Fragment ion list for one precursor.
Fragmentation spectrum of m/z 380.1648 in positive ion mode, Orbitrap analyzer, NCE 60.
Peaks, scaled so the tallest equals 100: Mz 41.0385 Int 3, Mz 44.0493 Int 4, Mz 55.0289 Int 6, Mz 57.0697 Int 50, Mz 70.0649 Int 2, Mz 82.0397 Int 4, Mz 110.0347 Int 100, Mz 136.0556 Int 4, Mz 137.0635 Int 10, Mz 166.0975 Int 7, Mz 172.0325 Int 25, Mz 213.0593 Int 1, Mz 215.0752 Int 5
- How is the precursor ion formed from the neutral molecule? [M+H]+
- What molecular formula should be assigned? C18H23ClFN5O
- SMILES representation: CC(C)Cn1cc(NC(=O)N2CCN(c3ccc(F)cc3Cl)CC2)cn1
